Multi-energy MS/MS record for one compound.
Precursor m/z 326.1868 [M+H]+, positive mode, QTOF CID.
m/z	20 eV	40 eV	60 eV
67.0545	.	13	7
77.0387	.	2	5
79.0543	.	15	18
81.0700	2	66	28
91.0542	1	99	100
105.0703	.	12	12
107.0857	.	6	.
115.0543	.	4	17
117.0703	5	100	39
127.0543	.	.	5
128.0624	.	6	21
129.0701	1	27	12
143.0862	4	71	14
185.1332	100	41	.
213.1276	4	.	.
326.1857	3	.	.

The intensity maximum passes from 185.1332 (C14H17+) at low energy to 91.0542 (C7H7+) at high energy.
Formula: C19H23N3O2
Smiles: CC(NC(=O)C1(Cc2ccccc2)CC2CCC1C2)c1ncon1
